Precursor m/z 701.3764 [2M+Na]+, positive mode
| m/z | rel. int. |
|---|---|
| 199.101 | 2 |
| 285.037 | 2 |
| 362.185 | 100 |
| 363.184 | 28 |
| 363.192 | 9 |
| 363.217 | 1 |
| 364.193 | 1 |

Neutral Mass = 339.1947
Formula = C20H25N3O2
Instrument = Bruker timsTOF Pro 2
Collision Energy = 60 eV
Ccs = 271.8
